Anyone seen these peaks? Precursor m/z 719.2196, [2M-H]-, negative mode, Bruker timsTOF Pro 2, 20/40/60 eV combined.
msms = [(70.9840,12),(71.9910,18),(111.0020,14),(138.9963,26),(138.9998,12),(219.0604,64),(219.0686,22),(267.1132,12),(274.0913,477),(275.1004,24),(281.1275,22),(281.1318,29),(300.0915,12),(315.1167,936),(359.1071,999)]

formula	C18H20N2O4S
groups	carboxylic acid; amide; methoxy; benzene ring; thiazole
smiles	COc1cccc(C2(C(=O)NCc3nc(C(=O)O)cs3)CCCC2)c1
name	2-({[1-(3-methoxyphenyl)cyclopentyl]formamido}methyl)-1,3-thiazole-4-carboxylic acid
